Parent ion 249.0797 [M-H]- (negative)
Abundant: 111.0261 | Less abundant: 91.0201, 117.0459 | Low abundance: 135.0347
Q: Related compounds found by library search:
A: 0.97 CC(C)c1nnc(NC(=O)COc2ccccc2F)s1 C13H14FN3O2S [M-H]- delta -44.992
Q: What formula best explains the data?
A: C11H11FN4O2
Q: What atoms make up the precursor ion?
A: C11H10FN4O2-
Q: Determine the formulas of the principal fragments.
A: 111.0261 C6H4FO-
Q: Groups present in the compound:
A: amide; benzene ring; aryl fluoride
Q: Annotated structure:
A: Cn1cnnc1NC(=O)COc1ccccc1F
Q: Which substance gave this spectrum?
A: 2-(2-fluorophenoxy)-N-(4-methyl-4H-1,2,4-triazol-3-yl)acetamide
Q: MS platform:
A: Bruker timsTOF Pro 2
Q: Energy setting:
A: 60 eV
Q: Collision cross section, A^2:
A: 156.2
